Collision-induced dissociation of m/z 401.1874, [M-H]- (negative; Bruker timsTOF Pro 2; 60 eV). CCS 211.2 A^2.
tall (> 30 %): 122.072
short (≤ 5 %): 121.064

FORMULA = C20H27ClN6O
SMILES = c1(N2CCC(NC(=O)Nc3cc(C4CC4)nn3C(C)(C)C)C2)ncccc1Cl
